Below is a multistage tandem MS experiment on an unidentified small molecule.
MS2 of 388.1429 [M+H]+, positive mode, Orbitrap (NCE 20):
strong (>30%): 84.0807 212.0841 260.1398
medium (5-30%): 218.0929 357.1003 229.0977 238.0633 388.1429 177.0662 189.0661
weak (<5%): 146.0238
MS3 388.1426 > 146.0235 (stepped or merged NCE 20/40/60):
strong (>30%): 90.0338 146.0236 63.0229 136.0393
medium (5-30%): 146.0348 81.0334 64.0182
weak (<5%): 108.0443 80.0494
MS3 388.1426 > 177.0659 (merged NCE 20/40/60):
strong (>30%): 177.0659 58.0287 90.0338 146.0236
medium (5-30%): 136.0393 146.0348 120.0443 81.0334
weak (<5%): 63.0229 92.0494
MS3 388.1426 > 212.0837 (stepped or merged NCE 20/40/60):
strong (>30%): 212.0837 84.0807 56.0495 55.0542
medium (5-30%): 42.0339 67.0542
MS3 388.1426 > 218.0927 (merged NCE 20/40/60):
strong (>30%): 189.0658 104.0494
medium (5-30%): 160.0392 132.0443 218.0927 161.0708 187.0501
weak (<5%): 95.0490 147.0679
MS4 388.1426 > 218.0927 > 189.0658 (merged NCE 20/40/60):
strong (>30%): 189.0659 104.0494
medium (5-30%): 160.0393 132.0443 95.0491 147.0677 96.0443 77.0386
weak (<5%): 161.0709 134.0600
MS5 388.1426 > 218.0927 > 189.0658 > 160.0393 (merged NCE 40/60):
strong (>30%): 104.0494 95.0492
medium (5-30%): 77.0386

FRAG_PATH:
C20H23ClN3O3+ -(C12H19ClN2O)-> C8H4NO2+
C20H23ClN3O3+ -(C11H14ClNO)-> C9H9N2O2+
C20H23ClN3O3+ -(C9H8N2O2)-> C11H15ClNO+
C20H23ClN3O3+ -(C9H11ClO)-> C11H12N3O2+ -(CH3N)-> C10H9N2O2+ -(CH3N)-> C9H6NO2+
- So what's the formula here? C20H22ClN3O3
- Which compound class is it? Benzenoids > Benzene and substituted derivatives > N-phenylureas
- Enter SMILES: CNC(=O)c1cccc(NC(=O)N2CCC(Oc3ccccc3Cl)CC2)c1
